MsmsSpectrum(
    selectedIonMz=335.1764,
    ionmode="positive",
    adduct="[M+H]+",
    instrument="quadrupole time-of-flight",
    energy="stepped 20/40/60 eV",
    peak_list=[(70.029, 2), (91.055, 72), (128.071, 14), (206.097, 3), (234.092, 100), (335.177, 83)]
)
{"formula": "C21H22N2O2", "smiles": "CC1CN(C(=O)c2cn(Cc3ccccc3)c3ccccc23)CCO1"}
